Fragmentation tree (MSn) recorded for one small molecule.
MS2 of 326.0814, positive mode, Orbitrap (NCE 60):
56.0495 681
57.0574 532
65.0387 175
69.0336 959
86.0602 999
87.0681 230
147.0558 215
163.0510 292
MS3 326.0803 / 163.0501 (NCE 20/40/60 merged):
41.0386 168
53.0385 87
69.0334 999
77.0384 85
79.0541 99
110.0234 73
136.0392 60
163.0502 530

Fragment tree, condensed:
C13H16N3O5S+, minus C5H9NO3S gives C8H7N2O2+
1. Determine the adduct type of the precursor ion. [M+H]+
2. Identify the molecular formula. C13H15N3O5S
3. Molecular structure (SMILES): O=S(=O)(c1ccc(-c2nnc(C3CC3)o2)o1)N1CCOCC1
4. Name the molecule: 4-{[5-(5-CYCLOPROPYL-1,3,4-OXADIAZOL-2-YL)FURAN-2-YL]SULFONYL}MORPHOLINE
